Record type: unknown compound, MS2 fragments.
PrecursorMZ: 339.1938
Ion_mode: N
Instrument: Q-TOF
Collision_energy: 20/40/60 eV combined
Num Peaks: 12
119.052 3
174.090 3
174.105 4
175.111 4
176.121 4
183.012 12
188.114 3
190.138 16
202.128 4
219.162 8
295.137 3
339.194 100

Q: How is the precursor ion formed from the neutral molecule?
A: [M-H]-
Q: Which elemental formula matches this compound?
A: C18H24N6O
Q: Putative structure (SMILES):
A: N1(C(=O)c2cnc(C)cn2)CC(c2nc(C(C)C)n[nH]2)C(C2CC2)C1
Q: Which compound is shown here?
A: 2-[(3R,4R)-3-cyclopropyl-4-[3-(propan-2-yl)-1H-1,2,4-triazol-5-yl]pyrrolidine-1-carbonyl]-5-methylpyrazine
